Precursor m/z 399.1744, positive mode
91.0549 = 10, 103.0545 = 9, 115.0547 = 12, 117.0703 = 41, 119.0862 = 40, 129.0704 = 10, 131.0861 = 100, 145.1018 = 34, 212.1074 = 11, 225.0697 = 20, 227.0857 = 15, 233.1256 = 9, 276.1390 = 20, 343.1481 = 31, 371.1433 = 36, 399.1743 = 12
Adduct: [M+H]+
Candidate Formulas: C13H26F4N2O7 (-1.2 ppm), C16H25F3N2O6 (+1.6 ppm), C22H26N2O3S (+1.8 ppm), C24H24F2O3 (-5.6 ppm), C16H26ClF3N4O2 (-6.3 ppm); 117 CHNOPSFCl formulas within 10 ppm
Formula: C22H26N2O3S
Neutral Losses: C2H4 (ethylene) to 371.1433
Diagnostic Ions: 91.0549 = benzyl/tropylium
Groups: amide, sulfonamide, benzene ring
Smiles: c1cccc(C2(C(=O)N3CCc4c(cccc4S(=O)(=O)NC)C3)CCC2)c1C
Name: N-methyl-2-[1-(2-methylphenyl)cyclobutanecarbonyl]-1,2,3,4-tetrahydroisoquinoline-5-sulfonamide
Instrument: Bruker timsTOF Pro 2
Collision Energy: 40 eV
Ccs: 189.8
